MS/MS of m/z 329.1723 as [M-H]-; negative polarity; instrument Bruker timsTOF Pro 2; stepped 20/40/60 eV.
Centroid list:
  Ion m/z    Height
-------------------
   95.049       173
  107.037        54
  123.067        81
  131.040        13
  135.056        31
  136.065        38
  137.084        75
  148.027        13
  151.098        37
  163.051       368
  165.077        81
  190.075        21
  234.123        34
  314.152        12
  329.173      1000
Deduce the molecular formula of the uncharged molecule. C16H22N6O2
Structure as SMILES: CCc1nc(OC)ccc1NC(=O)C1Cn2c(C)nnc2CN1C
Name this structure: N-(2-ethyl-6-methoxypyridin-3-yl)-3,7-dimethyl-5H,6H,7H,8H-[1,2,4]triazolo[4,3-a]pyrazine-6-carboxamide
